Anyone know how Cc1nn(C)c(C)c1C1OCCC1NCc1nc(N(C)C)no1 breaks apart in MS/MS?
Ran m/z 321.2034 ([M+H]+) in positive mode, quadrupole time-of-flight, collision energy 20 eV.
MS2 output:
mz:111.0921 ab:0.49, mz:123.0922 ab:0.19, mz:151.0868 ab:0.40, mz:179.1183 ab:1.00, mz:190.1340 ab:0.15, mz:208.1447 ab:0.17, mz:211.1193 ab:0.82, mz:258.1356 ab:0.28, mz:291.1933 ab:0.44, mz:303.1934 ab:0.83, mz:321.2039 ab:0.50
